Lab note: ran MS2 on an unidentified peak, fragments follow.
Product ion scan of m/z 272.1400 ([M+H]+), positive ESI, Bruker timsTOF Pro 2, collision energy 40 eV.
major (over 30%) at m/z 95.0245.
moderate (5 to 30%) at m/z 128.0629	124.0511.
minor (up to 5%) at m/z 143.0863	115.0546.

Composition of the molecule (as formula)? C15H17N3O2
Output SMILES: O=C(NCC1CCOC1c1ccccc1)c1cc[nH]n1
State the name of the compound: N-{[(2R,3S)-2-phenyloxolan-3-yl]methyl}-1H-pyrazole-3-carboxamide
